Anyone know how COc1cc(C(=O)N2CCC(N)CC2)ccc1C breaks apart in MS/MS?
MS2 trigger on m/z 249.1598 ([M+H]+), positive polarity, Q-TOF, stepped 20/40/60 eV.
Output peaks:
77.040 [7] [C6H5+] 78.048 [3] [C6H6+] 91.056 [32] [C7H7+] 105.035 [3] [C7H5O+] 106.042 [5] [C7H6O+] 121.066 [14] [C8H9O+] 135.081 [3] 149.061 [100] [C9H9O2+] 232.134 [3] [C14H18NO2+] 249.161 [10] [C14H21N2O2+]
